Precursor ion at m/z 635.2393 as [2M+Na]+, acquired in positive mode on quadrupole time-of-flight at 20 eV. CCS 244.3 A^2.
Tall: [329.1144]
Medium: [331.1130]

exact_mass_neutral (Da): 306.1249. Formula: C12H22N2O5S. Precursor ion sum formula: C24H44N4NaO10S2+. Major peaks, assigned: 329.1144 C12H22N2NaO5S+. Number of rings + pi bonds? 3.
